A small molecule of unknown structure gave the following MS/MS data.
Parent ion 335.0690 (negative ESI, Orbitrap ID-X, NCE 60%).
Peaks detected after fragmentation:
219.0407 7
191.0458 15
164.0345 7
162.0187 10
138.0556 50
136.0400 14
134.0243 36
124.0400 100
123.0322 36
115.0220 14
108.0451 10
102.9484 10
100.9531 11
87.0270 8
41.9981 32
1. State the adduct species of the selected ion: [M-H]-
2. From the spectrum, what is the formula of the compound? C15H16N2O5S
3. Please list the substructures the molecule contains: amide, imide, thioether, benzene ring
4. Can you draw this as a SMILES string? CC1SC(C)C(=O)N(CC(=O)Nc2ccc3c(c2)OCO3)C1=O
